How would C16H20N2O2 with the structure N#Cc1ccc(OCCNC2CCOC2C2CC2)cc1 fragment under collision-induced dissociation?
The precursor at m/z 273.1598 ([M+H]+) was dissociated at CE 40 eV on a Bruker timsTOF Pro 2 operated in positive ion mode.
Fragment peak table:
m/z 77.039 [30%]; 82.066 [74%]; 91.055 [100%]; 94.065 [38%]; 96.081 [46%]; 102.034 [88%]; 108.081 [71%]; 110.097 [80%]; 116.050 [75%]; 118.065 [92%]; 119.050 [46%]; 122.097 [57%]; 124.113 [23%]; 128.050 [54%]; 138.128 [28%]; 146.061 [66%].
